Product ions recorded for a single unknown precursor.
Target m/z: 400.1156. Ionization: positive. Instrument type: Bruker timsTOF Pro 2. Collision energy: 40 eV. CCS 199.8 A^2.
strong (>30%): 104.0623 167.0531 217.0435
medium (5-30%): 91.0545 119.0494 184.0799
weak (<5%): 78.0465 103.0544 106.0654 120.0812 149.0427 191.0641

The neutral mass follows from [M+H]+ as 400.1156 - 1.0073 = 399.1083 Da.
Mass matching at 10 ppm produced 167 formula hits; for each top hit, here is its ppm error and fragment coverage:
C12H14F5N7O3 +1.2 ppm, 100%
C18H15F2N7S +1.4 ppm, 100%
C13H19F2N3O9 -1.5 ppm, 100%
C20H21N3O2S2 +2.0 ppm, 100%
Tie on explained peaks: C20H21N3O2S2 vs C12H14F5N7O3. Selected C20H21N3O2S2 at +2.0 ppm, RDBE 12.
Fragments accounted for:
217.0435 C11H9N2OS+, loss of C9H13NOS
184.0799 C9H14NOS+, loss of C11H8N2OS
167.0531 C9H11OS+, loss of C11H11N3OS
149.0427 C9H9S+, loss of C11H13N3O2S
120.0812 C8H10N+, loss of C12H12N2O2S2
119.0494 C8H7O+, loss of C12H15N3OS2
106.0654 C7H8N+, loss of C13H14N2O2S2
104.0623 C8H8+, loss of C12H14N3O2S2
91.0545 C7H7+, loss of C13H15N3O2S2; benzyl/tropylium
Cleavage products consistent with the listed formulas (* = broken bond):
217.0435 *C(=O)Nc1ncc(-c2ccccc2C)s1
184.0799 *NC(CS(C)=O)c1ccccc1
167.0531 *C(CS(C)=O)c1ccccc1
120.0812 *CC(N*)c1ccccc1
Everything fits Cc1ccccc1-c1cnc(NC(=O)NC(CS(C)=O)c2ccccc2)s1, a C20H21N3O2S2 molecule.
